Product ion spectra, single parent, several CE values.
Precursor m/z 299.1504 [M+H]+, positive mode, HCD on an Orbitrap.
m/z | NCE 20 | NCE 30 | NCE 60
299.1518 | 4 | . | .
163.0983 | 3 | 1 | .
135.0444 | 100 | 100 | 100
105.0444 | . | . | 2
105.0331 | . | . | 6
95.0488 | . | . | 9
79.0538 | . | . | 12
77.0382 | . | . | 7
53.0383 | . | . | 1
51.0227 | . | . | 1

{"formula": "C16H18N4O2", "class": "Diazinanes / Piperazines", "smiles": "c1cnc(N2CCN(Cc3ccc4c(c3)OCO4)CC2)nc1", "name": "piribedil"}
